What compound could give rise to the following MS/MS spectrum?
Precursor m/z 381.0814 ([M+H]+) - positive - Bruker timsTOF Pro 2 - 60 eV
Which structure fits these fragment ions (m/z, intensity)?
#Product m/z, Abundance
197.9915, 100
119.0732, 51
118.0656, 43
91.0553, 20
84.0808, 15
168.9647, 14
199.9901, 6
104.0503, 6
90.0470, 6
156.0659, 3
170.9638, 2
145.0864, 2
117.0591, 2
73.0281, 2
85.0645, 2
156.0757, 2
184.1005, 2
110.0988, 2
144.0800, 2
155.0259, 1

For [M+H]+ the neutral molecule weighs 381.0814 - 1.0073 = 380.0741.
The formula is C17H21BrN2O3 (+1.5 ppm, RDBE 8).
Product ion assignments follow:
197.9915 C8H9BrN+, loss of C9H13NO3
168.9647 C7H6Br+, loss of C10H16N2O3
119.0732 C8H9N+, loss of C9H13BrNO3
118.0656 C8H8N+, loss of C9H14BrNO3
104.0503 C7H6N+, loss of C10H16BrNO3
91.0553 C7H7+, loss of C10H15BrN2O3
90.0470 C7H6+, loss of C10H16BrN2O3
84.0808 C5H10N+, loss of C12H12BrNO3
Substructure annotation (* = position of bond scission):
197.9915 *CN(*)c1ccc(Br)c(C)c1
168.9647 *c1ccc(Br)c(C)c1
91.0553 *c1ccc(*)c(C)c1
90.0470 *c1ccc(*)c(C)c1
Thus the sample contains 1-(4-bromo-3-methylphenyl)-4-(3-hydroxy-3-methylpyrrolidine-1-carbonyl)pyrrolidin-2-one (C17H21BrN2O3), drawn as Cc1cc(N2CC(C(=O)N3CCC(C)(O)C3)CC2=O)ccc1Br.
